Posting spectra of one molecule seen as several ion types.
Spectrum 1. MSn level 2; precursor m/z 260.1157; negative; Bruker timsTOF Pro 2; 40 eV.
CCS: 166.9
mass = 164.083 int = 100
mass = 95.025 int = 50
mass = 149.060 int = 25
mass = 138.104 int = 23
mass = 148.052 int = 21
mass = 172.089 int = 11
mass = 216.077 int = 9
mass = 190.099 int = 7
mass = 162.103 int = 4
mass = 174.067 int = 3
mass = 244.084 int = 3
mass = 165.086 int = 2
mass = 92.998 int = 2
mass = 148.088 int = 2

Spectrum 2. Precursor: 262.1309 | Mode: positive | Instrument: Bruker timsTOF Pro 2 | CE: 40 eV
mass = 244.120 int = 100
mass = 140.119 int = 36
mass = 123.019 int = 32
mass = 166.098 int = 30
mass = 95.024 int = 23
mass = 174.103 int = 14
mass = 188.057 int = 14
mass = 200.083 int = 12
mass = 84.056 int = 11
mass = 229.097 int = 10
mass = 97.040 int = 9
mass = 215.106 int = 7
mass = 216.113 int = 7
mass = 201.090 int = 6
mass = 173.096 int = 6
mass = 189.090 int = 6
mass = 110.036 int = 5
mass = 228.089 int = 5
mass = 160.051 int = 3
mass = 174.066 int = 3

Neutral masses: 261.1230 from 260.1157 as [M-H]-, 261.1236 from 262.1309 as [M+H]+.
What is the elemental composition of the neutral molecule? C12H15N5O2. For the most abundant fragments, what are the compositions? from the [M-H]- precursor, 164.083 C8H10N3O-; 148.052 C7H6N3O-; 138.104 C7H12N3-; 95.025 C4H3N2O-. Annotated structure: CC(C)(C)c1cc(NC(=O)c2ccc(=O)[nH]n2)[nH]n1.
